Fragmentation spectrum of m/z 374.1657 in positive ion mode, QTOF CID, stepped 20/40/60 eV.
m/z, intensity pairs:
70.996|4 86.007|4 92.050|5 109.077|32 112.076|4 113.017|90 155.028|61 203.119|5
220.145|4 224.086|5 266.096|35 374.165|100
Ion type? [M+H]+
What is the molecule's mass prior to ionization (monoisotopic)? 373.1572
Report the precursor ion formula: C18H24N5O2S+
Note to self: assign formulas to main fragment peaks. 266.096 C12H16N3O2S+; 224.086 C10H14N3OS+; 203.119 C12H15N2O+; 155.028 C6H7N2OS+; 113.017 C4H5N2S+; 109.077 C6H9N2+; 92.050 C6H6N+; 86.007 C3H4NS+
Which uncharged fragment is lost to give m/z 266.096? C6H8N2
MolecularFormula: C18H23N5O2S
Elucidated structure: CC(=O)Nc1nc(CN2CCCC(C(=O)Nc3cccc(C)n3)C2)cs1
What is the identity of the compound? 1-[(2-acetamido-1,3-thiazol-4-yl)methyl]-N-(6-methylpyridin-2-yl)piperidine-3-carboxamide
